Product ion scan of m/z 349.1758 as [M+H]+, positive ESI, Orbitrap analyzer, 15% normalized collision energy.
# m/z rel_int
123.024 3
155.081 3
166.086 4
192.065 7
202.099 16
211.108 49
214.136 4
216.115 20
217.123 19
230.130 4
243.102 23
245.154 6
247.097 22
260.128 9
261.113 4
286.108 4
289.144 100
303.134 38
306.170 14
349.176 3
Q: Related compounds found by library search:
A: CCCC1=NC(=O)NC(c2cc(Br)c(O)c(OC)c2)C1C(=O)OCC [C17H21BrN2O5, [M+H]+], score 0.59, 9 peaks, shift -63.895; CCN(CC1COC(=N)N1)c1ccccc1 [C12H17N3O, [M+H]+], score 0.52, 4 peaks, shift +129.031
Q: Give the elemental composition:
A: C18H24N2O5
Q: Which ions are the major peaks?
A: 303.134 C16H19N2O4+; 289.144 C17H21O4+; 247.097 C14H15O4+; 243.102 C15H15O3+; 211.108 C10H15N2O3+
Q: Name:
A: ethyl 4-(2,3-dimethoxyphenyl)-2-oxo-6-propyl-1,2,3,4-tetrahydropyrimidine-5-carboxylate
Q: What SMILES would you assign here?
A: CCCC1=C(C(=O)OCC)C(c2cccc(OC)c2OC)NC(=O)N1
